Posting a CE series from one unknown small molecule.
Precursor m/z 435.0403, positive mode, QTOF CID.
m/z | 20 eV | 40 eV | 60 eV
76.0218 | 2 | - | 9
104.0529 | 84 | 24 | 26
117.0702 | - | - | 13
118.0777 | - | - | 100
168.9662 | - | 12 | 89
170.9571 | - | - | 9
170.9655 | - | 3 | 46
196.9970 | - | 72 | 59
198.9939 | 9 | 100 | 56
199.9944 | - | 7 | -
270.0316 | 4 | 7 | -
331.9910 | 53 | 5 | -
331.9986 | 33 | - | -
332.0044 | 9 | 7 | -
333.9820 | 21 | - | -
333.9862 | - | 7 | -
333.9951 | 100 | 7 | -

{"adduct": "[M+H]+", "fragments": "196.9970 C9H10Br+; 118.0777 C9H10+; 117.0702 C9H9+; 104.0529 C4H10NS+", "formula": "C16H23BrN2O3S2", "smiles": "CC(C)(C(=O)NCCS(=O)(=O)N1CCSCC1)c1cccc(Br)c1"}
